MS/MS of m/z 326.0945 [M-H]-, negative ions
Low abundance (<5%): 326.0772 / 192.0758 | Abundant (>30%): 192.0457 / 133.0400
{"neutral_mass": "327.1019", "candidate_formulas": "C17H14FN3O3 (-0.4 ppm), C19H18ClNO2 (-2.5 ppm), C10H11F2N9O2 (+4.3 ppm), C12H18ClN7S (-4.6 ppm); 31 CHNOPSFCl formulas within 5 ppm", "formula": "C17H14FN3O3", "precursor_ion": "C17H13FN3O3-", "groups": "amide, benzene ring, aryl fluoride", "smiles": "O=C(CCC(=O)Nc1noc2ccccc12)Nc1ccc(F)cc1", "instrument": "Orbitrap ID-X", "collision_energy": "15% (normalized)"}
